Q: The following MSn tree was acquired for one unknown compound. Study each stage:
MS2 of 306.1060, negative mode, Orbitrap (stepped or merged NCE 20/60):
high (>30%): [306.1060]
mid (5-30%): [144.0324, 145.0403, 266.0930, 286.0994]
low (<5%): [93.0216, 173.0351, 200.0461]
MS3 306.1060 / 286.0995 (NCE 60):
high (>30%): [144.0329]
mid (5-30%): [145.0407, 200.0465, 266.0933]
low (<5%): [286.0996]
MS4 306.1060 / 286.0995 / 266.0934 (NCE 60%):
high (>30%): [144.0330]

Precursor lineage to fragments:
C15H14F2N3O2-, minus FH gives C15H13FN3O2-, minus FH gives C15H12N3O2-
Q: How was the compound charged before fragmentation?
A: [M-H]-
Q: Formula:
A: C15H15F2N3O2
Q: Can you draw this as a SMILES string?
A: O=C(c1ccc2c(=O)[nH]cnc2c1)N1CCC(C(F)F)CC1
